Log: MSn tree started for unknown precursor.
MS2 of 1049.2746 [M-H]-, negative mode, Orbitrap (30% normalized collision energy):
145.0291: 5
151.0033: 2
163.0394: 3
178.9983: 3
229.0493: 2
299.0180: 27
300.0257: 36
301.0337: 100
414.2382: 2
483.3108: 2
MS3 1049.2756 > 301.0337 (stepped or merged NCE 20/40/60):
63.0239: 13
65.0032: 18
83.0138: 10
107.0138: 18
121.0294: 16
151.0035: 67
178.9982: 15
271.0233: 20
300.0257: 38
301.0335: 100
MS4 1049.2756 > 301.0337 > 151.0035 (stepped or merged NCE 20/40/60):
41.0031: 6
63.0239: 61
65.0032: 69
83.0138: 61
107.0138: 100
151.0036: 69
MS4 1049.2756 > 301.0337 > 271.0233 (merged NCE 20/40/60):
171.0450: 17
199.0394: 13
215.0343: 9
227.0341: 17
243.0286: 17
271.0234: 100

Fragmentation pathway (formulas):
C47H53O27- -(C32H44O20)-> C15H9O7- -(CH2O)-> C14H7O6-
{"formula": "C47H54O27", "class": "Flavonoid glycosides", "smiles": "CC1OC(OCC2OC(Oc3c(-c4ccc(O)c(O)c4)oc4cc(O)cc(O)c4c3=O)C(OC(=O)C=Cc3ccc(O)cc3)C(OC3OCC(O)C(O)C3O)C2O)C(O)C(OC2OC(CO)C(O)C(O)C2O)C1O", "name": "Camelliquercetiside A"}
